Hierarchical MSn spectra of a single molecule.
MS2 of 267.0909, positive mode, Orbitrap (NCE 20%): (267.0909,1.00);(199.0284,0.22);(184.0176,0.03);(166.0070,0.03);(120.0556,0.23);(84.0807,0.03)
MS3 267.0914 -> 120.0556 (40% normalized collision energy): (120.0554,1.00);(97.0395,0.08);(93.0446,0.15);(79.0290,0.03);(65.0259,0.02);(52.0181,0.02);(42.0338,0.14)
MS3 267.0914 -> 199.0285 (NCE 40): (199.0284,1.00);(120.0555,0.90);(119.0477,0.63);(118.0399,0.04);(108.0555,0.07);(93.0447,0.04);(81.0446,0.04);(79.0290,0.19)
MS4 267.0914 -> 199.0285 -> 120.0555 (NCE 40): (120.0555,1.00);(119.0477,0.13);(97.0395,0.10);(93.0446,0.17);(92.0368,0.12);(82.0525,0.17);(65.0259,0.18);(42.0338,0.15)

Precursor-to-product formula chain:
C11H15N4O2S+ -(C5H9NO2S)-> C6H6N3+
C11H15N4O2S+ -(C5H8)-> C6H7N4O2S+ -(HNO2S)-> C6H6N3+
ADDUCT: [M+H]+
FORMULA: C11H14N4O2S
SMILES: CCC1CC1NS(=O)(=O)c1cnc2cccnn12
